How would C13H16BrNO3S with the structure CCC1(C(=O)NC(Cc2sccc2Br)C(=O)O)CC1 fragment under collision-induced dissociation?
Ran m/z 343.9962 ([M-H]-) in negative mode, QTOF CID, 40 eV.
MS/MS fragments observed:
# LARGE (30-100%)
160.906 78.919
# MEDIUM (5-30%)
186.922 230.913
# SMALL (0-5%)
138.093
